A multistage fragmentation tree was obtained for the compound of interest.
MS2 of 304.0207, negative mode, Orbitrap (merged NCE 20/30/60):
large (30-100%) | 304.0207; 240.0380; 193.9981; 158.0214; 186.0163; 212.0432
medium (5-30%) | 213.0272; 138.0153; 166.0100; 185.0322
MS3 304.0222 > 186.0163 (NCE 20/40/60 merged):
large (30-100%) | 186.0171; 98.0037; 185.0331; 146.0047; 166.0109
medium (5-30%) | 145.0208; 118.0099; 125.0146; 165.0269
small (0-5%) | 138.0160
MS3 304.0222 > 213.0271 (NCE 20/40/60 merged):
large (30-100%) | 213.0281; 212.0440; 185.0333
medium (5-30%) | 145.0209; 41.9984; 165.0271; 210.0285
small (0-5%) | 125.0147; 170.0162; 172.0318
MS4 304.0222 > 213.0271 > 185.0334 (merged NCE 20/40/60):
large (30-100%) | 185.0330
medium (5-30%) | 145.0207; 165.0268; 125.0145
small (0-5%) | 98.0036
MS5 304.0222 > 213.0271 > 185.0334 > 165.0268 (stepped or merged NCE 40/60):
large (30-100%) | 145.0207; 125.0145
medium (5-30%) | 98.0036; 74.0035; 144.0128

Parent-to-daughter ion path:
C10H6ClF3N5O- -(C2H3ClN4)-> C8H3F3NO-
Question: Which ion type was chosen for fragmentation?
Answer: [M-H]-
Question: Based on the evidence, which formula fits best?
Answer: C10H7ClF3N5O
Question: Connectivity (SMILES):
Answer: O=C(Cn1cnnn1)Nc1cc(C(F)(F)F)ccc1Cl
